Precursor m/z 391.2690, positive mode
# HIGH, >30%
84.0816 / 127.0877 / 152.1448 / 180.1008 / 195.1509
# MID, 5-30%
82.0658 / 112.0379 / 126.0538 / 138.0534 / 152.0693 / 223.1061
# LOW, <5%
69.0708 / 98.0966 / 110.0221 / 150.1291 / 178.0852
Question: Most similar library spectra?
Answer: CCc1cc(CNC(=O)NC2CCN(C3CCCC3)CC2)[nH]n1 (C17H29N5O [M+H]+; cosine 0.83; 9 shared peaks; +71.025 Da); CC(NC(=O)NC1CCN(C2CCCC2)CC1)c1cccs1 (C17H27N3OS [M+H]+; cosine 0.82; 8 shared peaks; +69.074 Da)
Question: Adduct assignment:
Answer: [M+H]+
Question: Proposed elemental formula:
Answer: C19H33F3N4O
Question: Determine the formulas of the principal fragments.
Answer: 180.1008 C8H13F3N+; 152.1448 C10H18N+; 84.0816 C5H10N+
Question: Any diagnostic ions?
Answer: 84.0816 = tetrahydropyridinium (piperidine type)
Question: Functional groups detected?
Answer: tertiary amine; urea; piperidine; trifluoromethyl
Question: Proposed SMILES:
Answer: O=C(NCC1CCN(CC(F)(F)F)CC1)NC1CCN(C2CCCC2)CC1
Question: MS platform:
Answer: Bruker timsTOF Pro 2
Question: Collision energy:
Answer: 60 eV
Question: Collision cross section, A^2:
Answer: 195.9
